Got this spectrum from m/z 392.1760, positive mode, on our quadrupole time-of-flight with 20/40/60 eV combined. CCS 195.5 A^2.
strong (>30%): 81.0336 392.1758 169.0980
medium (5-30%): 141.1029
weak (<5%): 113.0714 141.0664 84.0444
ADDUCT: [M+H]+
NEUTRAL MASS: 391.1678
FORMULA: C18H25N5O3S
FRAGMENTS: 169.0980 C8H13N2O2+; 141.1029 C7H13N2O+; 81.0336 C5H5O+
SMILES: CC(C)c1nnc(SCCCN2C(=O)NC(C)(C)C2=O)n1Cc1ccco1
